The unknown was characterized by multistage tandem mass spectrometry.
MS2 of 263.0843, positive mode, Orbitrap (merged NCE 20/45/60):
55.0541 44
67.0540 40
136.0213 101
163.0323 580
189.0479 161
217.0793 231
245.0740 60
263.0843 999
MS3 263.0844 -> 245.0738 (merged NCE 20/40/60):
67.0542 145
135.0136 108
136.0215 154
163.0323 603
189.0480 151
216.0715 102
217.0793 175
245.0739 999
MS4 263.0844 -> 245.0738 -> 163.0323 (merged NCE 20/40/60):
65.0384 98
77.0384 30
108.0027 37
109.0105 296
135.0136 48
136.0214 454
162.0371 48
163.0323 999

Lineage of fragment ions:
C13H15N2O2S+ -(H2O)-> C13H13N2OS+ -(C5H6O)-> C8H7N2S+
adduct: [M+H]+
formula: C13H14N2O2S
smiles: O=C(O)C1CCN(c2nc3ccccc3s2)CC1
